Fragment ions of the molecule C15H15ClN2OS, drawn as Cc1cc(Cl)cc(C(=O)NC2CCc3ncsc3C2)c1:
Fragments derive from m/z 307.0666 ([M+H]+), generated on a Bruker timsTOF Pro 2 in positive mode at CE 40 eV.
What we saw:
138.0380	999	C7H8NS+
111.0270	362	C6H7S+
153.0110	102	C6H5N2OS+
77.0389	83	C6H5+
104.0502	60	C7H6N+
125.0161	44	C5H5N2S+
94.0657	31
127.0315	26	C7H8Cl+
136.0217	22	C7H6NS+
